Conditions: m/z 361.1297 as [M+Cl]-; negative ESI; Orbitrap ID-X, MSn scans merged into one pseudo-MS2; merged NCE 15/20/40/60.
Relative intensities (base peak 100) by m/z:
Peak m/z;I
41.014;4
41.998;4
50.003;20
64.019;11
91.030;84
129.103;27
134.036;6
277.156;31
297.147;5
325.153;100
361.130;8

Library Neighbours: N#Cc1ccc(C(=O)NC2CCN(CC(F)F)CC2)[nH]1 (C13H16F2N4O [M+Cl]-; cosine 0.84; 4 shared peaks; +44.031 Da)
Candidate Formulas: C15H18N8O (-0.2 ppm), C14H28ClFN2OS (+2.5 ppm), C14H22N4O5 (+3.9 ppm); 19 CHNOPSFCl formulas within 5 ppm
Formula: C15H18N8O
Diagnostic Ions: 41.998 = cyanate
Smiles: CN1CC(NC(=O)c2ccn3nnnc3c2)C(c2cncn2C)C1
